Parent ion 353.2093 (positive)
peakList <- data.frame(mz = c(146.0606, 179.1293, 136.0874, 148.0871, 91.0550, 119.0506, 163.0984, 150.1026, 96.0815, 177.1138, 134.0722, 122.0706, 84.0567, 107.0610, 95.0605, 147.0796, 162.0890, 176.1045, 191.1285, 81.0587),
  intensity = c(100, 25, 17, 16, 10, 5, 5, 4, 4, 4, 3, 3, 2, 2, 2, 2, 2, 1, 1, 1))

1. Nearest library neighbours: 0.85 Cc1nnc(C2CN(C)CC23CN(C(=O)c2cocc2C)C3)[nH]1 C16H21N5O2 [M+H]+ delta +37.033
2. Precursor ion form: [M+H]+
3. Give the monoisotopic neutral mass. 352.2012
4. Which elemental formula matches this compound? C19H24N6O
5. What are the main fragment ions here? 179.1293 C9H15N4+; 148.0871 C8H10N3+; 146.0606 C9H8NO+; 136.0874 C7H10N3+; 91.0550 C7H7+
6. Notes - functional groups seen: methoxy, tertiary amine, nitrile, benzene ring, pyrrolidine
7. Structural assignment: COc1ccc(CN2CC3(CN(C)CC3c3nnc(C)[nH]3)C2)cc1C#N
8. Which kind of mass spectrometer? Bruker timsTOF Pro 2
9. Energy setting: 40 eV
10. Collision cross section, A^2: 192.0
